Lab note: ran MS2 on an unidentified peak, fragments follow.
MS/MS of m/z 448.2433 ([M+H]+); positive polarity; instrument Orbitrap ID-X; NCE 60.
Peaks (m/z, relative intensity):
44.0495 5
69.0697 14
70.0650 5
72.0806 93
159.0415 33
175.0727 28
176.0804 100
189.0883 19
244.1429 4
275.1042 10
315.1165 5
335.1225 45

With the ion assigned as [M+H]+, the free molecule has mass 448.2433 - 1.0073 = 447.2360.
55 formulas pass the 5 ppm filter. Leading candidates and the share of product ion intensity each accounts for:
C24H31F6N -0.1 ppm, 97%
C22H28F3N7 +0.4 ppm, 100%
C21H32F3N3O4 +3.4 ppm, 96%
C21H33ClF3N5 -3.7 ppm, 83%
Taking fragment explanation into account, C22H28F3N7 ranks highest (+0.4 ppm; RDBE 11).
Fragment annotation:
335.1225 C15H14F3N6+, loss of C7H15N
315.1165 C15H13F2N6+, loss of C7H16FN
72.0806 C4H10N+, loss of C18H19F3N6
69.0697 C5H9+, loss of C17H20F3N7
44.0495 C2H6N+, loss of C20H23F3N6
Cleaved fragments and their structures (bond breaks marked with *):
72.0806 *CCN(C)C
69.0697 *C(C)C1CC1
This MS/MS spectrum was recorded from CC(C1CC1)n1cnc2c(NCc3cccc(C(F)(F)F)c3)nc(NCCN(C)C)nc21, which has the formula C22H28F3N7.
Mirror-image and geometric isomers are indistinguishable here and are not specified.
